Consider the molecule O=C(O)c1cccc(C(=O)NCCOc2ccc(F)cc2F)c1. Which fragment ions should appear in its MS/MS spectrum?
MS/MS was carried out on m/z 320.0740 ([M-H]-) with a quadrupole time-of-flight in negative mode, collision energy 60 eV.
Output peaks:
intense, above 30% of base peak: 129.016 [C6H3F2O-],89.004 [C6HO-] | moderate, 5-30%: 109.010 [C6H2FO-]
Collision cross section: 172.0
